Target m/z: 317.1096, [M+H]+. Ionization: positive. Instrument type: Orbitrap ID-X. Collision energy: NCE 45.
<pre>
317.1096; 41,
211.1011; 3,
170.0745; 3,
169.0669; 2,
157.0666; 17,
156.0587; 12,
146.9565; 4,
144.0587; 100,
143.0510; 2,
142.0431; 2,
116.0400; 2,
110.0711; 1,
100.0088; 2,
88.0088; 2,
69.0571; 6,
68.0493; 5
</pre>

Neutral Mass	316.1028
Formula	C12H20N4O2S2
Smiles	O=S(=O)(C1CC1)N1CCN(c2nnc(C(C)C)s2)CC1
